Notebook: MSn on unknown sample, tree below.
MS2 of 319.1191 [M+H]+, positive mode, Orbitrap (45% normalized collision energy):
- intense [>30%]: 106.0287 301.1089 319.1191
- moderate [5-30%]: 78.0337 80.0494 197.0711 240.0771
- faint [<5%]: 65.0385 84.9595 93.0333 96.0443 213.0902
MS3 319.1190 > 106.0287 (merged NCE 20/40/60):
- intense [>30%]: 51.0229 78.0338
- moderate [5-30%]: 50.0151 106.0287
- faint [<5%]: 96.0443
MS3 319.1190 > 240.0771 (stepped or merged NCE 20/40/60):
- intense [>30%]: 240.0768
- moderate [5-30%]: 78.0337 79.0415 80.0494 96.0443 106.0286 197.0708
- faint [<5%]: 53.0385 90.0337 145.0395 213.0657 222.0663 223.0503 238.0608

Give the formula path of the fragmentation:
C18H15N4O2+ -(C12H11N3O)-> C6H4NO+
C18H15N4O2+ -(C5H5N)-> C13H10N3O2+
Candidate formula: C18H14N4O2. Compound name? N,N'-(1,2-phenylene)dinicotinamide. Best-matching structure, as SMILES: O=C(Nc1ccccc1NC(=O)c1cccnc1)c1cccnc1.
